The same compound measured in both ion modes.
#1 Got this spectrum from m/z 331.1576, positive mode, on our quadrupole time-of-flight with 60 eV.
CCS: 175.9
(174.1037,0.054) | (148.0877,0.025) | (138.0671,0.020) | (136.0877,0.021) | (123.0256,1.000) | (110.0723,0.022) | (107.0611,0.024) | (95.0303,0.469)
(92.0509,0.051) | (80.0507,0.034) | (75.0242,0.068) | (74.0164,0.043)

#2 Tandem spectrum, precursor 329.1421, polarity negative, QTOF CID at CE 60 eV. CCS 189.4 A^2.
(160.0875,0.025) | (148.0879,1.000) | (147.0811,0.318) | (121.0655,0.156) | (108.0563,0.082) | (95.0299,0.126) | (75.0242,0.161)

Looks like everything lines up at 330.1503 from 331.1576 as [M+H]+; 330.1494 from 329.1421 as [M-H]- neutral.
1. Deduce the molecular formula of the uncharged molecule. C17H19FN4O2
2. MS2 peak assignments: from the [M+H]+ precursor, 123.0256 C7H4FO+; 95.0303 C6H4F+
3. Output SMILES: O=C(NCC1CCC(c2nc(C3CC3)n[nH]2)O1)c1ccccc1F
